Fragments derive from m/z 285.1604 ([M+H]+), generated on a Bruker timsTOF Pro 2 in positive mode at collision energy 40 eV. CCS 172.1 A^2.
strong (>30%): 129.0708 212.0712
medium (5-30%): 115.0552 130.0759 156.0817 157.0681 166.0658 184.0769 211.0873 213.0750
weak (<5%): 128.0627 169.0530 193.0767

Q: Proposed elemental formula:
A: C17H20N2O2
Q: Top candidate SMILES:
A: c1(=O)[nH]c(C)c(-c2ccccc2)cc1C(=O)NC(C)CC
Q: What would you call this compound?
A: N-(butan-2-yl)-6-methyl-2-oxo-5-phenyl-1,2-dihydropyridine-3-carboxamide
